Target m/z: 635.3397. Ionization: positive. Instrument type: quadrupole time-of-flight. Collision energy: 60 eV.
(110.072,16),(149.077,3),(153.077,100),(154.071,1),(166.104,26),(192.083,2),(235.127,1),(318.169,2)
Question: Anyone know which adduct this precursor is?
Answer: [2M+H]+
Question: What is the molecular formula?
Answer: C16H20FN5O
Question: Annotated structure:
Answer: CC(NC(=O)N1CCC(c2cccc(F)c2)C1)c1nncn1C
